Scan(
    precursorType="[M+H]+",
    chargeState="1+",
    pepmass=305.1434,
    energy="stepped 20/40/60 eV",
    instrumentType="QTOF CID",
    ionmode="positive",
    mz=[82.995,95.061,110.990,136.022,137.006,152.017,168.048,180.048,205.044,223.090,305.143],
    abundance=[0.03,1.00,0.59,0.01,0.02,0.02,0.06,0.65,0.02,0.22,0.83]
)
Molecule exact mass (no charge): 304.1358. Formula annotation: C15H20N4OS. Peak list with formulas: 223.090 C11H15N2OS+; 180.048 C9H10NOS+; 168.048 C8H10NOS+; 110.990 C5H3OS+; 95.061 C5H7N2+; 82.995 C4H3S+. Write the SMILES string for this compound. n1ccn(C)c1CN1CCCN(C(=O)c2ccsc2)CC1.
